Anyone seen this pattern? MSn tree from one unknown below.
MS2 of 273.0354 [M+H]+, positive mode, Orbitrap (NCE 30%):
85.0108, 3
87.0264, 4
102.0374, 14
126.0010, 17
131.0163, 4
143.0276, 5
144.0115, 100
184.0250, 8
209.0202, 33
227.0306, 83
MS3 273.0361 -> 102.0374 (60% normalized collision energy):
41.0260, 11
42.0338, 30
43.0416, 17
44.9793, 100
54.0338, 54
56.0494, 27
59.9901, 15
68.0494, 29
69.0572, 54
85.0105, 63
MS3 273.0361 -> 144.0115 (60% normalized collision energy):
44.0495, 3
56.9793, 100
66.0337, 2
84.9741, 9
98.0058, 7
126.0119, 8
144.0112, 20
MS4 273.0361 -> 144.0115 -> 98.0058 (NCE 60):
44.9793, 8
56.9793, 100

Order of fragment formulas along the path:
C10H13N2O3S2+ -(C6H5NO3S)-> C4H8NS+
C10H13N2O3S2+ -(C5H7NOS)-> C5H6NO2S+ -(CH2O2)-> C4H4NS+
formula: C10H12N2O3S2
smiles: Cc1nc(C(=O)NC2(C(=O)O)CCSC2)cs1
